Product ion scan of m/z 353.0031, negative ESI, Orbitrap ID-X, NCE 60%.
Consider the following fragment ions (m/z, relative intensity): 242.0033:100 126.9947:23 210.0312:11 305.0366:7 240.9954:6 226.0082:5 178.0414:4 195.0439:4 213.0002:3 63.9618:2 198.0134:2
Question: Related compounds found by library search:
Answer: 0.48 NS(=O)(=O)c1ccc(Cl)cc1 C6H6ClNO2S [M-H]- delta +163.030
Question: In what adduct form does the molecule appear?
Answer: [M-H]-
Question: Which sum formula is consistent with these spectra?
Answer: C19H11ClO3S
Question: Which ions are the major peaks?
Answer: 242.0033 C13H6O3S-, 240.9954 C13H5O3S-, 226.0082 C13H6O2S-, 195.0439 C13H7O2-, 178.0414 C13H6O-
Question: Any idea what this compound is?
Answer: 2-[(4-chlorophenyl)sulfinyl]-3-hydroxy-1H-phenalen-1-one
Question: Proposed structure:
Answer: O=C1C([S+]([O-])c2ccc(Cl)cc2)=C(O)c2cccc3cccc1c23
